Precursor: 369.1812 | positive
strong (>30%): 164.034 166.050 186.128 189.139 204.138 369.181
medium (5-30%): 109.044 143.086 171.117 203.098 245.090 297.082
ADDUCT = [M+H]+
NEUTRAL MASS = 368.1736
CANDIDATE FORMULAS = C21H24N2O4 (+0.9 ppm), C14H30ClN4O3P (-1.3 ppm), C16H24F4N2O3 (+4.4 ppm); 32 CHNOPSFCl formulas within 5 ppm
FORMULA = C21H24N2O4
RDBE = 11
SMILES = COC(=O)c1cncc(C(=O)N2CCC(C(O)c3ccccc3C)CC2)c1
INSTRUMENT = Orbitrap ID-X
COLLISION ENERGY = NCE 30%
